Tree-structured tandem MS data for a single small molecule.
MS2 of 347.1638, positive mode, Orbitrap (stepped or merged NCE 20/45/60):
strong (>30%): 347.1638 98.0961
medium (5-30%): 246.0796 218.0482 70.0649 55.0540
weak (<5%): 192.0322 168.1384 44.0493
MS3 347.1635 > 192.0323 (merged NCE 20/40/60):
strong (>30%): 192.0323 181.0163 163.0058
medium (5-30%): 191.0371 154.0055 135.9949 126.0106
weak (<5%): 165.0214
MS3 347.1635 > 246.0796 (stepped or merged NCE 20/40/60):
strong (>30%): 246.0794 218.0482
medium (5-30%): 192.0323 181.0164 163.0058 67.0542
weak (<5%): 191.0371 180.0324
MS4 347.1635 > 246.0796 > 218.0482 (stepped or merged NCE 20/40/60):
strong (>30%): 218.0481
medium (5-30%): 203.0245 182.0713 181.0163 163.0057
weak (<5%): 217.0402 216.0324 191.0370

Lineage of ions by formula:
C18H24ClN4O+ -(C9H17NO)-> C9H7ClN3+
C18H24ClN4O+ -(C5H11NO)-> C13H13ClN3+ -(C2H4)-> C11H9ClN3+
- Ion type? [M+H]+
- Elemental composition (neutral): C18H23ClN4O
- Propose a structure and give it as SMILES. Clc1cnc2nc(NC3CCN(CC4CCOC4)CC3)ccc2c1
